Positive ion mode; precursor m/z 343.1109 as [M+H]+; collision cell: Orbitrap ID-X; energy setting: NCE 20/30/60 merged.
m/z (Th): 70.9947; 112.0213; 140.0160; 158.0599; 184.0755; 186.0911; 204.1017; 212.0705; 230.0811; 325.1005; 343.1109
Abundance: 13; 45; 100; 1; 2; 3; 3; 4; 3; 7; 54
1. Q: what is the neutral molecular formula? C18H18N2O3S
2. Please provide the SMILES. c1(C)nc(C)c(C(=O)N2CCCC3(C2)OC(=O)c2ccccc23)s1
